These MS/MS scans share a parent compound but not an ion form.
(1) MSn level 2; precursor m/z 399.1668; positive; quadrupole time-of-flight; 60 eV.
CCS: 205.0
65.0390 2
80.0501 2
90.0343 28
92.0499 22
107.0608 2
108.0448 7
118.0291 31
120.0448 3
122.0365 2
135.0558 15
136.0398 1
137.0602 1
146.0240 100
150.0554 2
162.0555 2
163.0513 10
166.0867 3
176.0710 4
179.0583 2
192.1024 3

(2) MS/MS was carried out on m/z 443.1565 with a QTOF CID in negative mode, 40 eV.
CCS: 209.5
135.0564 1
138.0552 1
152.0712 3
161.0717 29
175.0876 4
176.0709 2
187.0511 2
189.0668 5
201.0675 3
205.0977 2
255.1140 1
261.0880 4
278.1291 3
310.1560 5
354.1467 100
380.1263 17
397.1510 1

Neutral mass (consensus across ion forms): 398.1595 from 399.1668 as [M+H]+; 398.1583 from 443.1565 as [M+HCOO]-
Formula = C20H22N4O5
Fragments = from the [M+HCOO]- precursor, 380.1263 C20H18N3O5-, 354.1467 C19H20N3O4-, 310.1560 C18H20N3O2-, 189.0668 C10H9N2O2-, 161.0717 C9H9N2O-
Smiles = c1ccc(C(=O)NC2CCN(c3cc(OC)cc(OC)c3)C2=O)cc1NC(N)=O
